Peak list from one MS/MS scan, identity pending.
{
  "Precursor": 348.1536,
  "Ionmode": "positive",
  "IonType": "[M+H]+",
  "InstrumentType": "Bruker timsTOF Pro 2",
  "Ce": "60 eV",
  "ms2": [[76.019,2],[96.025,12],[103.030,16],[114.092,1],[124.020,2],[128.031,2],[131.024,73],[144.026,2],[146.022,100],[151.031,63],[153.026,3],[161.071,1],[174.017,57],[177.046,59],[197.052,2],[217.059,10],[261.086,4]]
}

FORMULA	C15H20F3N3O3
GROUPS	amide; alcohol; tertiary amine; pyridine; morpholine; trifluoromethyl
SMILES	C(CN(CCO)C(=O)c1cccnc1C(F)(F)F)N1CCOCC1
